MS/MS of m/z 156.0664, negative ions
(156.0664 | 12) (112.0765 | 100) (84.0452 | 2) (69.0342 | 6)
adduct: [M-H]-
neutral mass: 157.0739
formula: C7H11NO3
smiles: CNC(=O)C1(C(=O)O)CCC1
instrument: Orbitrap ID-X
collision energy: NCE 15
